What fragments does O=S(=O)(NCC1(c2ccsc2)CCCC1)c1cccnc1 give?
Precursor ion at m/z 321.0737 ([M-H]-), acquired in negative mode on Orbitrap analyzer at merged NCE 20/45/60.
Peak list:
141.996 99
157.007 8
171.022 3
174.956 6
321.073 100 C15H17N2O2S2-
